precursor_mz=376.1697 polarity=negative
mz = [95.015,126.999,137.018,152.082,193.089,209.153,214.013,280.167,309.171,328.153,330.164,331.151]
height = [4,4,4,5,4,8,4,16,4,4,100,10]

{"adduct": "[M+HCOO]-", "formula": "C15H23F2N3O3", "fragments": "330.164 C15H22F2N3O3-, 280.167 C14H22N3O3-, 152.082 C7H10N3O-", "name": "N-(2-cyclohexyl-1-hydroxypropan-2-yl)-5-(difluoromethoxy)-1-methyl-1H-pyrazole-3-carboxamide", "smiles": "Cn1nc(C(=O)NC(C)(CO)C2CCCCC2)cc1OC(F)F", "instrument": "Bruker timsTOF Pro 2", "collision_energy": "20/40/60 eV combined", "ccs": "188.0"}
